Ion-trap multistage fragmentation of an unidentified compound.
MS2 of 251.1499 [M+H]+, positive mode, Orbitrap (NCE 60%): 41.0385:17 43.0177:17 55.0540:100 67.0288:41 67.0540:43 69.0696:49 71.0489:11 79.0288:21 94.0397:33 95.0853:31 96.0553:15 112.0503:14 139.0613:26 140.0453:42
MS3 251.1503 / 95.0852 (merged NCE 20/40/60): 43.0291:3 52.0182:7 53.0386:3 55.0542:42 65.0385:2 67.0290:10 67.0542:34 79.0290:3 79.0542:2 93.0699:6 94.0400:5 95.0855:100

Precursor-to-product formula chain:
C12H19N4O2+, minus C5H8N4O2 gives C7H11+
1. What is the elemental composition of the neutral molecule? C12H18N4O2
2. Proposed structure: CC(Nc1ccc(C(N)=O)nn1)C1CCOCC1
